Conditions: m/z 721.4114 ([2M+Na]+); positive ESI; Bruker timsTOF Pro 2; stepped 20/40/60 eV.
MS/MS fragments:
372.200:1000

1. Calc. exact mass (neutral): 349.2114
2. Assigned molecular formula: C17H27N5O3
3. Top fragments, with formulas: 372.200 C17H27N5NaO3+
